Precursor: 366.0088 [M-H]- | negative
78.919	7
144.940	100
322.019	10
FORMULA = C14H14BrN3O4
NEUTRAL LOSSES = CO2 (carbon dioxide) to 322.019
GROUPS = carboxylic acid, amide, pyrrolidine, furan, pyrazole, aryl bromide
SMILES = O=C(O)C1CCCN1C(=O)c1ccc(Cn2cc(Br)cn2)o1
INSTRUMENT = Bruker timsTOF Pro 2
COLLISION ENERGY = 40 eV
CCS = 183.6
